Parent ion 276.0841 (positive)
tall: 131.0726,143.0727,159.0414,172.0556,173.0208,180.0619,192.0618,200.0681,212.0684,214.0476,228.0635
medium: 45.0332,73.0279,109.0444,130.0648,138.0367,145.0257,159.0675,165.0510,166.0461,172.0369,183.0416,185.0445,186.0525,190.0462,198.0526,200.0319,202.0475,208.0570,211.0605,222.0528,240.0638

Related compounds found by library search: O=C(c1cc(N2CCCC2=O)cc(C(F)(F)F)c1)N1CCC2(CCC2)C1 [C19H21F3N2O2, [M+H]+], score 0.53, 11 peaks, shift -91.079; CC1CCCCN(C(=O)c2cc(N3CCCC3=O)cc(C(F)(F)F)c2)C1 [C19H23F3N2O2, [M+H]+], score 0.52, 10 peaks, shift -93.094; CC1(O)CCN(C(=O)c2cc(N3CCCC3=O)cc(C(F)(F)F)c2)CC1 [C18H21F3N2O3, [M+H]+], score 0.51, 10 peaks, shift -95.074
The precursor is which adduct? [M+H]+
Identify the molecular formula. C12H12F3NO3
Which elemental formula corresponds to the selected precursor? C12H13F3NO3+
Annotated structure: FC(F)(F)c1ccc(N2CCOCC2)c(C(=O)O)c1
Instrument: Orbitrap ID-X
Collision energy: NCE 60%
